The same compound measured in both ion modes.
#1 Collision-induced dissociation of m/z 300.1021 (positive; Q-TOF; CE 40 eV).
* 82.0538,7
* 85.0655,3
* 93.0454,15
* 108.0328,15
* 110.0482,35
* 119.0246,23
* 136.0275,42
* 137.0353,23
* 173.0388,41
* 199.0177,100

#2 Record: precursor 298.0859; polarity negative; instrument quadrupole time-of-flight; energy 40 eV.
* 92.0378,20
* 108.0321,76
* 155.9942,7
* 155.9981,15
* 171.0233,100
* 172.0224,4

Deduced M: 299.0948 from 300.1021 as [M+H]+; 299.0932 from 298.0859 as [M-H]-.
Q: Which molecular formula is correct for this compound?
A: C12H17N3O4S
Q: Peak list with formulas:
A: from the [M+H]+ precursor, 199.0177 C7H7N2O3S+; 173.0388 C6H9N2O2S+; 119.0246 C6H3N2O+; 110.0482 C5H6N2O+; 93.0454 C5H5N2+
Q: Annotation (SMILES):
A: CS(=O)(=O)c1ccc(NC(=O)NCC2CCCO2)cn1
